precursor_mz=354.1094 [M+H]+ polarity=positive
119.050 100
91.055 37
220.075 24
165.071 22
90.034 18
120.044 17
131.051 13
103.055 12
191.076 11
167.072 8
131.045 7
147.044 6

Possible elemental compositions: C11H20F4NO5P (+1.7 ppm), C16H20NO6P (-2.0 ppm), C18H15N3O5 (+2.7 ppm), C12H16N7O4P (+5.6 ppm), C11H20N3O8P (+9.4 ppm); 91 CHNOPSFCl formulas within 10 ppm. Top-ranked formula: C18H15N3O5. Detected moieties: lactone; amide; imide; urea; benzene ring. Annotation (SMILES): NC(=O)NC(=O)c1cccc(NC(=O)C2Cc3ccccc3C(=O)O2)c1. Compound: N-{3-[(carbamoylamino)carbonyl]phenyl}-1-oxo-3,4-dihydro-1H-2-benzopyran-3-carboxamide. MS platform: Bruker timsTOF Pro 2. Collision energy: 60 eV. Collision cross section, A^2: 176.2.
